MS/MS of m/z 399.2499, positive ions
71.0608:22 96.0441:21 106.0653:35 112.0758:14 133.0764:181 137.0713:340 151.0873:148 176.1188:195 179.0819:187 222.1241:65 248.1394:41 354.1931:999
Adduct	[M+H]+
Neutral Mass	398.2430
Formula	C21H30N6O2
Fragments	354.1931 C19H24N5O2+; 248.1394 C13H18N3O2+; 222.1241 C11H16N3O2+; 179.0819 C9H11N2O2+; 176.1188 C10H14N3+; 151.0873 C8H11N2O+; 137.0713 C7H9N2O+; 133.0764 C8H9N2+
Groups	amide; tertiary amine; pyridine; piperazine; pyrimidine
Smiles	Cc1nc(C)c(CCC(=O)N2CCN(c3ccc(CN(C)C)cn3)CC2)c(=O)[nH]1
Instrument	Bruker timsTOF Pro 2
Collision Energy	20/40/60 eV combined
Ccs	188.0
